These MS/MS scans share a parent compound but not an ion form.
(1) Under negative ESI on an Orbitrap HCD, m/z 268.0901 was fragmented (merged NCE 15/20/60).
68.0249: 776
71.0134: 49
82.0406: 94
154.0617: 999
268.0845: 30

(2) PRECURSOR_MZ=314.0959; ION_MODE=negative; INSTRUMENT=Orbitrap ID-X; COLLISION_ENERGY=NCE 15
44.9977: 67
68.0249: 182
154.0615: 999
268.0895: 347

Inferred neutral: 269.0974 from 268.0901 as [M-H]-, 269.0977 from 314.0959 as [M+HCOO]-
1. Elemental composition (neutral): C12H13F2N3O2
2. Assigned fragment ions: from the [M+HCOO]- precursor, 268.0895 C12H12F2N3O2-, 154.0615 C6H8N3O2-, 68.0249 C2H2N3-
3. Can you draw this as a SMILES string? CC(O)C(O)(Cn1cncn1)c1ccc(F)cc1F
